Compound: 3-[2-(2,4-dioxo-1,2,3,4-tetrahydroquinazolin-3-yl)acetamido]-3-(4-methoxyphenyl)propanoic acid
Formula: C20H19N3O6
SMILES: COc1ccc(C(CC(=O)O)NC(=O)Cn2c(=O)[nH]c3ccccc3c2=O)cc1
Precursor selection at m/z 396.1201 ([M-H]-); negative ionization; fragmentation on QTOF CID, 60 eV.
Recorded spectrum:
major: [157.0404 175.0501 200.0464]
moderate: [99.0196 102.0354 117.0454 118.0301 132.0471 145.0434 161.0359 174.0429]
minor: [147.0555 201.0290]
CCS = 198.9
